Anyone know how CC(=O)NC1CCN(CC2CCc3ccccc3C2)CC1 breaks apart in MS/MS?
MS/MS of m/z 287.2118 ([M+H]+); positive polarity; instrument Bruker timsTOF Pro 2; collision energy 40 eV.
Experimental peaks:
high [>30%]: m/z 98.0973 [C6H12N+] 145.1020 [C11H13+]
mid [5-30%]: m/z 91.0551 [C7H7+] 117.0707 [C9H9+] 126.0920 [C7H12NO+] 130.0786 [C10H10+] 143.0864 [C11H11+] 287.2123 [C18H27N2O+]
